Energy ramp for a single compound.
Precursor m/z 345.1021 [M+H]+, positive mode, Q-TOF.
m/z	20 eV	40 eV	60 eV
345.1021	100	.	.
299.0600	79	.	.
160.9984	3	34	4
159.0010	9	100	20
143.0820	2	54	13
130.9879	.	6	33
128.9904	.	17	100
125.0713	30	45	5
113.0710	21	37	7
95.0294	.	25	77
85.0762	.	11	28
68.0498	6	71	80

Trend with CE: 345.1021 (C15H19ClFN2O4+) dominant early, 128.9904 (C6H3ClF+) dominant late.
Question: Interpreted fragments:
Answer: 299.0600 C13H13ClFN2O3+, 159.0010 C7H5ClFO+, 143.0820 C6H11N2O2+, 128.9904 C6H3ClF+, 125.0713 C6H9N2O+, 113.0710 C5H9N2O+, 95.0294 C6H4F+, 85.0762 C4H9N2+
Question: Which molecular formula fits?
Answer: C15H18ClFN2O4
Question: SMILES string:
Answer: CCOC(=O)N1CCN(C(=O)COc2ccc(F)cc2Cl)CC1
